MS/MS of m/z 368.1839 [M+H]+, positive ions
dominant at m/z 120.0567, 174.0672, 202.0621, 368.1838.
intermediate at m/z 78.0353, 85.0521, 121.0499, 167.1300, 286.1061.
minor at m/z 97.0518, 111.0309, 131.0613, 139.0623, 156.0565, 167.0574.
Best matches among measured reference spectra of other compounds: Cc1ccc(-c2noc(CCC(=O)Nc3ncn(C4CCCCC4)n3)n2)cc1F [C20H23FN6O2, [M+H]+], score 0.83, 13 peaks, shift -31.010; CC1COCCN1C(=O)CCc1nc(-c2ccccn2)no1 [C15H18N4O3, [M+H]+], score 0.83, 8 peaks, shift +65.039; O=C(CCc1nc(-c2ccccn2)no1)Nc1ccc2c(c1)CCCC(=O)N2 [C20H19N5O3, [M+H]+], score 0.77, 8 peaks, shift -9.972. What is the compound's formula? C18H21N7O2. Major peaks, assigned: 286.1061 C12H12N7O2+, 202.0621 C10H8N3O2+, 174.0672 C9H8N3O+, 121.0499 C5H5N4+, 120.0567 C6H6N3+. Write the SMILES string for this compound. O=C(CCc1nc(-c2ccccn2)no1)Nc1ncn(C2CCCCC2)n1. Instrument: Bruker timsTOF Pro 2. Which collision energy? stepped 20/40/60 eV. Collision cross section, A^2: 189.3.
